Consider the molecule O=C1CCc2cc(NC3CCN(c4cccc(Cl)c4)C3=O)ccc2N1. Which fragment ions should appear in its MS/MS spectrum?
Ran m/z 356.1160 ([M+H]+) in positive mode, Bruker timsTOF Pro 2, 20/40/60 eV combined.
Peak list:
106.066 ... 2
107.073 ... 7
119.063 ... 3
120.069 ... 4
133.076 ... 20
134.084 ... 20
140.027 ... 10
162.079 ... 100
189.103 ... 25
229.098 ... 10
338.106 ... 3
356.116 ... 13
CCS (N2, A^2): 194.3
